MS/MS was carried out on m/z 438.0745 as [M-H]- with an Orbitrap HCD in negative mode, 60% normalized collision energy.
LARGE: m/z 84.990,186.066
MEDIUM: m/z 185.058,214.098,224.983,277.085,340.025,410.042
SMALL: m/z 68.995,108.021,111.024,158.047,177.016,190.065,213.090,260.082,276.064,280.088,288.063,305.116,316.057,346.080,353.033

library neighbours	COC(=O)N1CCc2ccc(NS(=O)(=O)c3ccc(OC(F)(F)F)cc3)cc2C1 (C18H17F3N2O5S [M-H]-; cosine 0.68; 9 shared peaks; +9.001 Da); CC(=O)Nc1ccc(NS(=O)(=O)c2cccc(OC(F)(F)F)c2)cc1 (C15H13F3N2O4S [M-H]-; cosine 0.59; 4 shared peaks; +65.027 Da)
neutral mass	439.0814
formula	C19H16F3N3O4S
fragments	410.042 C17H11F3N3O4S-; 214.098 C12H12N3O-; 84.990 CF3O-
groups	aniline nitrogen, sulfonamide, benzene ring, trifluoromethyl
smiles	CCOc1ccc(-c2cccc(NS(=O)(=O)c3ccc(OC(F)(F)F)cc3)c2)nn1
